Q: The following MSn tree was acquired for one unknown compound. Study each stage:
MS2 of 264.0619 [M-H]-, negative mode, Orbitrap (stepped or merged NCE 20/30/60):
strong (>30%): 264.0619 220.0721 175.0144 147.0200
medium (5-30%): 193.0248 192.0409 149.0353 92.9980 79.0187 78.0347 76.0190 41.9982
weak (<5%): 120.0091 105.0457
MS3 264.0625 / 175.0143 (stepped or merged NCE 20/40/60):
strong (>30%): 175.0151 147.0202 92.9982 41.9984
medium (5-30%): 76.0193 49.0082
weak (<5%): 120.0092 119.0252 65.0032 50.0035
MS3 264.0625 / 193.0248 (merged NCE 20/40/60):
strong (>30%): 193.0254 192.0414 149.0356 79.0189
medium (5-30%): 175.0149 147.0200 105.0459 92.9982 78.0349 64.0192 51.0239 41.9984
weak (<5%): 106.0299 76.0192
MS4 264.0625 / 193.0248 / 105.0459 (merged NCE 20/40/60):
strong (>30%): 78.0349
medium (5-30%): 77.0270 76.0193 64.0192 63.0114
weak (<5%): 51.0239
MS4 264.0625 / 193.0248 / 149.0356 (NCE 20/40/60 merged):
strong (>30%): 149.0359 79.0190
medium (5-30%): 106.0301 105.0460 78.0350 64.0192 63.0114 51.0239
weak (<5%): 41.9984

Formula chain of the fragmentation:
C11H10N3O5-, minus C3H7NO2 gives C8H3N2O3-
1. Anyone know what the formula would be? C11H11N3O5
2. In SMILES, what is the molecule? Cc1oc2nc[nH]c(=O)c2c1C(=O)NC(C)C(=O)O
